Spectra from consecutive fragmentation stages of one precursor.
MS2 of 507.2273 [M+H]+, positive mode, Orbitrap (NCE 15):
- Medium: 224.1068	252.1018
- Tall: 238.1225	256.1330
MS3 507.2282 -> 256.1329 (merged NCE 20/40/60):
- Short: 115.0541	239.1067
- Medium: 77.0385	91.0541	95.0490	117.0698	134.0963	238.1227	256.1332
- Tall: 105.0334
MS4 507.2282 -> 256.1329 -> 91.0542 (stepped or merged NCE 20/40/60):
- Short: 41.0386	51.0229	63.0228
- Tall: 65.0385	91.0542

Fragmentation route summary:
C32H31N2O4+ -(C16H13NO2)-> C16H18NO2+ -(C9H11NO2)-> C7H7+
Which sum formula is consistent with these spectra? C32H30N2O4. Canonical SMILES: O=C(NC(COC(=O)C(Cc1ccccc1)NC(=O)c1ccccc1)Cc1ccccc1)c1ccccc1. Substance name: Asperphenamate. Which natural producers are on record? Penicillium spathulatum, Begonia nantoensis, Penicillium megasporum, Penicillium brevicompactum, among others.
